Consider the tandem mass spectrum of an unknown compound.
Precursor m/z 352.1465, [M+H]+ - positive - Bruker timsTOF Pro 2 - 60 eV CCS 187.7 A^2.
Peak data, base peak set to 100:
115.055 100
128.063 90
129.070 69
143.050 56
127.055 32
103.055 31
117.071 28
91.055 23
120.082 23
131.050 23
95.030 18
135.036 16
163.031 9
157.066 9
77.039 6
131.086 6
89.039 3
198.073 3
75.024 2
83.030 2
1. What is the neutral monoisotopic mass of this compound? 351.1383
2. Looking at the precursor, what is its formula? C20H19FN3O2+
3. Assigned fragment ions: 163.031 C8H4FN2O+, 135.036 C7H4FN2+, 131.050 C9H7O+, 129.070 C10H9+, 127.055 C10H7+, 95.030 C6H4F+
4. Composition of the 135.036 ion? C7H4FN2+
5. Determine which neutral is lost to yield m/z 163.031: C12H15NO
6. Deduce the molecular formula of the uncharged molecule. C20H18FN3O2
7. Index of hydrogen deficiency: 13
8. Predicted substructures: lactam; benzene ring; aryl fluoride
9. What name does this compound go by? 5-[3-(4-fluorophenyl)-1,2,4-oxadiazol-5-yl]-1-methyl-6-phenylpiperidin-2-one
10. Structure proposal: CN1C(=O)CCC(c2nc(-c3ccc(F)cc3)no2)C1c1ccccc1
